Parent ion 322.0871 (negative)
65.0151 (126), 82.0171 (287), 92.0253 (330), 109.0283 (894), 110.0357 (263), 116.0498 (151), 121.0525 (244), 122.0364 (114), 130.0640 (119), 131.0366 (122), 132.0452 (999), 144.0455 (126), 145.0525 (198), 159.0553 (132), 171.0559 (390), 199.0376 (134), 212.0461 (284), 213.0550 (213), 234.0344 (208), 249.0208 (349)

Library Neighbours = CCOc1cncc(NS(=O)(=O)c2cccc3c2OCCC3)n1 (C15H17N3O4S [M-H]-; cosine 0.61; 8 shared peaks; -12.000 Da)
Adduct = [M-H]-
Candidate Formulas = C14H14F5NO2 (-0.3 ppm), C14H17N3O4S (+1.2 ppm), C9H20F3N3O2S2 (-1.6 ppm), C9H12F3N7O3 (-3.1 ppm); 63 CHNOPSFCl formulas within 10 ppm
Formula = C14H17N3O4S
Smiles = N(c1cncc(OCC)n1)S(=O)(=O)c1cc(C)ccc1OC
Instrument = Bruker timsTOF Pro 2
Collision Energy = 60 eV
Ccs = 169.5
